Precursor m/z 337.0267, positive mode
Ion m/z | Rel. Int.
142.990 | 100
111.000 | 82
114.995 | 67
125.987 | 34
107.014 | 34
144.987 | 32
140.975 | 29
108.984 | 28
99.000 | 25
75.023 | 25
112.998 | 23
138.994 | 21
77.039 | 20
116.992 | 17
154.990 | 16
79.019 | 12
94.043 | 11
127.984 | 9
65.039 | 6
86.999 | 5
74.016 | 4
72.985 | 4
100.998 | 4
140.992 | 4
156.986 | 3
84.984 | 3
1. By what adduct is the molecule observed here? [M+H]+
2. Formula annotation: C11H13ClN2O6S
3. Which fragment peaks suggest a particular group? 77.039 = phenyl
4. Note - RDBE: 6
5. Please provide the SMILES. CN(CC(N)=O)S(=O)(=O)c1ccc(OCC(=O)O)c(Cl)c1
6. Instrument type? Bruker timsTOF Pro 2
7. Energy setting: 60 eV
8. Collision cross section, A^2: 170.2
